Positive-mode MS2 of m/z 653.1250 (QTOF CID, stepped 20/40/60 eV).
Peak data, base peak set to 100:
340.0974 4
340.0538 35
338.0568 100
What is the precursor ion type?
[2M+Na]+
From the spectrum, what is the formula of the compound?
C14H15ClFNO4
What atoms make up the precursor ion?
C28H30Cl2F2N2NaO8+
